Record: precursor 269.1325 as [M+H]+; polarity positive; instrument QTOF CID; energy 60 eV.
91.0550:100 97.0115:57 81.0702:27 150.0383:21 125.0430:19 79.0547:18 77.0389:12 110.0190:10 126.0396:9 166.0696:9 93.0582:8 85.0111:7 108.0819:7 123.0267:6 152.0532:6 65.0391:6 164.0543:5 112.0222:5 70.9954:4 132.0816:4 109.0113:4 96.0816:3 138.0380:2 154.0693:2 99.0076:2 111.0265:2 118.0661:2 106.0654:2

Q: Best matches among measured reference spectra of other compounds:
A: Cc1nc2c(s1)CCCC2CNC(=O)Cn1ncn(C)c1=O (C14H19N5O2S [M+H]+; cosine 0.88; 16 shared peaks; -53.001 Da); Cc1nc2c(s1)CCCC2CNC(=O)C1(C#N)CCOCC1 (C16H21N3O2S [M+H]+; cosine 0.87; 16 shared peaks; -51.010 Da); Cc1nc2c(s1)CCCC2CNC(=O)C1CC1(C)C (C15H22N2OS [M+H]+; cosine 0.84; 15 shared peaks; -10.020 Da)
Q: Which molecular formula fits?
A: C13H20N2O2S
Q: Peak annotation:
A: 150.0383 C8H8NS+; 97.0115 C5H5S+; 81.0702 C6H9+
Q: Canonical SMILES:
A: COCC(=O)N(C)CC1CCCc2sc(C)nc21
